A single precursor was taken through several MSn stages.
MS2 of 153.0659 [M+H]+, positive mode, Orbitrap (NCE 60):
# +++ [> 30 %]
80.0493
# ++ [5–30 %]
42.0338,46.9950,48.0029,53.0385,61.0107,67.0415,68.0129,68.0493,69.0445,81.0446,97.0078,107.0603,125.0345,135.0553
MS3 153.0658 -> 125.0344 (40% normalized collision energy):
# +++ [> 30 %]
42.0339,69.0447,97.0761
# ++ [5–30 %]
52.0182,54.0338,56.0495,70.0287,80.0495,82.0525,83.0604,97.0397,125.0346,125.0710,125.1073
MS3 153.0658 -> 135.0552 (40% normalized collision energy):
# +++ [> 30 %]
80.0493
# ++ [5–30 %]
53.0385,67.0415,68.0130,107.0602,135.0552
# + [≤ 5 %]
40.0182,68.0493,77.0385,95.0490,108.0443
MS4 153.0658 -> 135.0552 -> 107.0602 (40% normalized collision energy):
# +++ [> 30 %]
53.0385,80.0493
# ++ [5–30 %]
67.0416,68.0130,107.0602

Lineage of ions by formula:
C7H9N2O2+ -(C2H4)-> C5H5N2O2+
C7H9N2O2+ -(H2O)-> C7H7N2O+ -(CO)-> C6H7N2+
What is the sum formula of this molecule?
C7H8N2O2
SMILES:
O=C(O)c1cnn2c1CCC2
